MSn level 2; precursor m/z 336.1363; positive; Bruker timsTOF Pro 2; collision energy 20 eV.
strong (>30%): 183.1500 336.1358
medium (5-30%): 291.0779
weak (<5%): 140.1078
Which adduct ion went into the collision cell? [M+H]+. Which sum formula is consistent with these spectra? C14H20F3N3OS. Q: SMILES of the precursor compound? CN(C)C(=O)CC1CCN(Cc2ncc(C(F)(F)F)s2)CC1.
